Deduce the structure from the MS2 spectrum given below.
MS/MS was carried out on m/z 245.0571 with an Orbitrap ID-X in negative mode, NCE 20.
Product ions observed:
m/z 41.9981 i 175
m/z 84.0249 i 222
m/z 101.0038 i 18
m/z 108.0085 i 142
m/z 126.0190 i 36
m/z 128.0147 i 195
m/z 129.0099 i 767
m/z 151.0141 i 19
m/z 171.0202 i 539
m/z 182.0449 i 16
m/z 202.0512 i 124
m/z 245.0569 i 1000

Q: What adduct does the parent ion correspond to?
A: [M-H]-
Q: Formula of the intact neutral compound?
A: C9H11FN2O5
Q: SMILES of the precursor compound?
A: Fc1cn(C2OC(C)C(O)C2O)c(=O)[nH]c1=O
Q: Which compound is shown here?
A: doxifluridine
